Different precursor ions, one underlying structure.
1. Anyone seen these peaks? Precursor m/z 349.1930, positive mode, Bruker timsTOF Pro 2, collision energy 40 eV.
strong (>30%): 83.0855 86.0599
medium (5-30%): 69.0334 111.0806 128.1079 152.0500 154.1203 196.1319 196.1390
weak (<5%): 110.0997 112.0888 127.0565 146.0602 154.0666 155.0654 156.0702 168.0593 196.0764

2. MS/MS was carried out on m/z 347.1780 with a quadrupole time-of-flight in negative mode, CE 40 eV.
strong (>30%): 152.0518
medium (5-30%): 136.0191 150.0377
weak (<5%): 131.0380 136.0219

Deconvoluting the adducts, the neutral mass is 348.1857 from 349.1930 as [M+H]+; 348.1853 from 347.1780 as [M-H]-.
Assigned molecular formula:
C19H25FN2O3
What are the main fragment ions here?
from the [M-H]- precursor, 152.0518 C8H7FNO-; 150.0377 C8H5FNO-; 136.0219 C7H3FNO-
Q: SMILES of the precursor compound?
C1CCCC(C(=O)NC(C)CC(=O)N2CCOc3ccc(F)cc32)C1
